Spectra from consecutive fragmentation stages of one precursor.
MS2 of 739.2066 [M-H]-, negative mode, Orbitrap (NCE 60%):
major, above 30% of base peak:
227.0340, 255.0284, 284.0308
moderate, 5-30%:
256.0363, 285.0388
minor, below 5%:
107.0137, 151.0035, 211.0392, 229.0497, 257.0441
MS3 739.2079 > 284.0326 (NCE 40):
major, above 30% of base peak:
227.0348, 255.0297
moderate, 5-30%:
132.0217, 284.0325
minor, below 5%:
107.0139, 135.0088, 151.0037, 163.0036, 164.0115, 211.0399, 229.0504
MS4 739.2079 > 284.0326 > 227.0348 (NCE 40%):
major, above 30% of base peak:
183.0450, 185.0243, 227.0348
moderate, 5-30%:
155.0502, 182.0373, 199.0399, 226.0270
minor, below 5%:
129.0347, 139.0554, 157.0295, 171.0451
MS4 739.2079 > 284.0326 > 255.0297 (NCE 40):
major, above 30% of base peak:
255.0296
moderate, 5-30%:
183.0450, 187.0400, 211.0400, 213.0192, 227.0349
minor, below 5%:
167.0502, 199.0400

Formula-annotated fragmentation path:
C33H39O19- -(C18H31O13)-> C15H8O6- -(CHO)-> C14H7O5-
Molecular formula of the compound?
C33H40O19
Assigned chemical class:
Flavonoid glycosides
Give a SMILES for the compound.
c1(-c2ccc(O)cc2)oc2cc(O)cc(O)c2c(=O)c1OC1OC(COC2OC(C)C(O)C(O)C2O)C(O)C(O)C1OC1OC(C)C(O)C(O)C1O
Common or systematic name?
Clitorin
Which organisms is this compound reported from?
Lysimachia nummularia, Lysimachia fortunei, Lysimachia christinae, Ginkgo biloba and others
